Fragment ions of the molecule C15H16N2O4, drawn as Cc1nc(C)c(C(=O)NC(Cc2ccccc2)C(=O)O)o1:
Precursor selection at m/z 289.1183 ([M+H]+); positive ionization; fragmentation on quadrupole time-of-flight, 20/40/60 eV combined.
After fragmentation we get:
96.045 ... 4%
97.053 ... 9%
98.061 ... 8%
120.082 ... 10%
124.040 ... 10%
155.058 ... 3%
243.114 ... 59%
289.119 ... 100%
